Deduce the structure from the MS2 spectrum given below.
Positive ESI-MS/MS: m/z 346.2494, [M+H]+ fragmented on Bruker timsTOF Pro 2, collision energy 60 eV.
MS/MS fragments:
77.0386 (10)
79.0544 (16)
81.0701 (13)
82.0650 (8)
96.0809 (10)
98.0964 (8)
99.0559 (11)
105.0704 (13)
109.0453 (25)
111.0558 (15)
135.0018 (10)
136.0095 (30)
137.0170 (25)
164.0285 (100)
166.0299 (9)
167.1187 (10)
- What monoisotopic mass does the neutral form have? 345.2416
- Precursor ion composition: C20H32N3O2+
- What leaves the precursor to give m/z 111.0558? C15H25NO
- Characteristic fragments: 77.0386 = phenyl
- What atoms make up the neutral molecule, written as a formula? C20H31N3O2
- Identify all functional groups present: tertiary amine, urea, benzene ring, pyrrolidine
- Name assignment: 9-methyl-N-({3-[(propan-2-yloxy)methyl]phenyl}methyl)-3,9-diazabicyclo[4.2.1]nonane-3-carboxamide
- Structure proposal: CC(C)OCc1cccc(CNC(=O)N2CCC3CCC(C2)N3C)c1
